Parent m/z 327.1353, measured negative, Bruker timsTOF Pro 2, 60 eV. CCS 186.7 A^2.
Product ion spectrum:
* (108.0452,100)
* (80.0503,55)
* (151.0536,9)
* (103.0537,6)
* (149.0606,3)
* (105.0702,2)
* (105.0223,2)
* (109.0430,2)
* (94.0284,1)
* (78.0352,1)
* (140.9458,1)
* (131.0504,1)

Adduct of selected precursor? [M-H]-. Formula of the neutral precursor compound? C18H20N2O4. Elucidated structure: c1cccc(CC(C(=O)O)C(C)NC(=O)c2ccn(C)c(=O)c2)c1.
